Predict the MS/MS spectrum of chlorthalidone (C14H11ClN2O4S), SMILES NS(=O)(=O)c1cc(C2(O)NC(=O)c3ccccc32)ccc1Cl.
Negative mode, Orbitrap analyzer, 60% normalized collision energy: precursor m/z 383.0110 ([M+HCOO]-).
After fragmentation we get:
41.998   3 [CNO-],
61.970   11 [NOS-],
63.962   2 [O2S-],
77.965   10 [NO2S-],
79.981   64 [H2NO2S-],
90.034   5 [C6H4N-],
91.019   2,
126.011   4 [C6H5ClN-],
146.024   100 [C8H4NO2-],
153.996   9 [C6H4NO2S-],
189.973   8 [C6H5ClNO2S-],
219.056   5,
235.051   4,
283.017   3
